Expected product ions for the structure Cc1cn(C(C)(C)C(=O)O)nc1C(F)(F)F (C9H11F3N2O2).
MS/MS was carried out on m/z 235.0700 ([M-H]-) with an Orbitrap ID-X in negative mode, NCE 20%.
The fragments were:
**minor (0-5%)** 80.0501 151.0671 189.0640
**moderate (5-30%)** 171.0733 175.0483
**major (30-100%)** 68.9953 121.0766 149.0326 191.0795 235.0692
